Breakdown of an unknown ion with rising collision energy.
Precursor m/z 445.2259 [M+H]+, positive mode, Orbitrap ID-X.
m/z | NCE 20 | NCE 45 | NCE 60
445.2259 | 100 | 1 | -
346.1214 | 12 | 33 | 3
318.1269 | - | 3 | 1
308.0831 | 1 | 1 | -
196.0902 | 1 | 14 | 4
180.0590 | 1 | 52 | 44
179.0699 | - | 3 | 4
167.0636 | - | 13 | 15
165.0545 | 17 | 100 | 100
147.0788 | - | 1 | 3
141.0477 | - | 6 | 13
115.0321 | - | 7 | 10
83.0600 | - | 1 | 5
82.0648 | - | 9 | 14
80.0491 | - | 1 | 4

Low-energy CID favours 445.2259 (C23H33N4O3S+), whereas high-energy CID favours 165.0545 (C9H9O3+).
FORMULA	C23H32N4O3S
NAME	1-(2,4-DIMETHOXYBENZOYL)-4-{4-[(4-METHYLPIPERIDIN-1-YL)METHYL]-1,3-THIAZOL-2-YL}PIPERAZINE
SMILES	COc1ccc(C(=O)N2CCN(c3nc(CN4CCC(C)CC4)cs3)CC2)c(OC)c1
